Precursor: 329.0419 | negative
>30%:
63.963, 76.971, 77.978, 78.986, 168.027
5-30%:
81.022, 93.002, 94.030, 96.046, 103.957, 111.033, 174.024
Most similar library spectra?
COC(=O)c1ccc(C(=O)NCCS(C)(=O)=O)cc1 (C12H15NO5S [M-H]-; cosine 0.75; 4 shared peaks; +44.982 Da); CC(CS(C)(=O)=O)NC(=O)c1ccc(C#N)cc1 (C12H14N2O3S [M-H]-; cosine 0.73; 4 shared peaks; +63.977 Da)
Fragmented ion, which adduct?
[M-H]-
Which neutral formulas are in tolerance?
C9H15ClF4O6 (-0.5 ppm), C13H12F2N2O4S (+1.8 ppm), C9H11FN8OS2 (+3.2 ppm); 107 CHNOPSFCl formulas within 10 ppm
Formula:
C13H12F2N2O4S
Formula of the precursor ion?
C13H11F2N2O4S-
Compound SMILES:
Cc1cc(CS(=O)(=O)CC(=O)Nc2ccc(F)cc2F)on1
Which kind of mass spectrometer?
Bruker timsTOF Pro 2
Collision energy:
60 eV
Collision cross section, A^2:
168.8
